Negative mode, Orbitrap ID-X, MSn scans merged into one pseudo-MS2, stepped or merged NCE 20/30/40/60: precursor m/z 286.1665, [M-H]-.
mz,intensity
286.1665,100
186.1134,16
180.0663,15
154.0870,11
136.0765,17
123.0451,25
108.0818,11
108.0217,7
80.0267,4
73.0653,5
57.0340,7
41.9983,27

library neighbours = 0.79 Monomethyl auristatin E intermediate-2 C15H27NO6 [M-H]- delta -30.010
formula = C14H25NO5
fragments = 136.0765 C8H10NO-; 123.0451 C7H7O2-; 41.9983 CNO-
smiles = COC(C(C)C(=O)O)C1CCCN1C(=O)OC(C)(C)C
